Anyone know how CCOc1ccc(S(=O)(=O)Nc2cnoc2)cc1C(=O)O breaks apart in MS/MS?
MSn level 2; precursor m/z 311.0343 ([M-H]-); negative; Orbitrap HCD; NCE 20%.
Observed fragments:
185.027:100 175.051:51 229.017:44 141.001:33 145.040:25 168.996:16 239.013:13 188.058:9 63.962:9 148.040:8 156.996:7
